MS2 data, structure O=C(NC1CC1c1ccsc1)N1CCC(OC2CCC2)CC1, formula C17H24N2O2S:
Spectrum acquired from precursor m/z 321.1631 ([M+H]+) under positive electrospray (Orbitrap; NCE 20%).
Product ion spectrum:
55.054 248 C4H7+
84.081 475 C5H10N+
110.096 96 C7H12N+
123.026 572 C7H7S+
128.070 239 C6H10NO2+
138.128 999 C9H16N+
182.117 302 C10H16NO2+
199.144 84 C10H19N2O2+
